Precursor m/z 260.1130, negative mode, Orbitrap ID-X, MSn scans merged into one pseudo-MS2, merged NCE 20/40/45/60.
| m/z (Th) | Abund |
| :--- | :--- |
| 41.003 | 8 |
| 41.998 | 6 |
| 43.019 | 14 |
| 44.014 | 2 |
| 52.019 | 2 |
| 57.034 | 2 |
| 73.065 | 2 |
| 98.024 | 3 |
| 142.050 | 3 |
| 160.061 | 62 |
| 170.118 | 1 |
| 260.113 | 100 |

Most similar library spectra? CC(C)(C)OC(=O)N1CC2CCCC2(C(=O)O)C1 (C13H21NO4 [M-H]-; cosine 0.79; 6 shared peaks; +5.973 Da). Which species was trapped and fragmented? [M-H]-. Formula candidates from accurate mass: C12H20FNO2S (+1.5 ppm), C11H19NO6 (-3.7 ppm), C7H15F4N5O (-3.8 ppm); 4 CHNOPSFCl formulas within 5 ppm. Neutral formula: C11H19NO6. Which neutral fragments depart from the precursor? C5H8O2 (a Boc group, as isobutene + CO2) to 160.061. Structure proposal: O1C(CO)CN(C(=O)OC(C)(C)C)CC1C(=O)O.
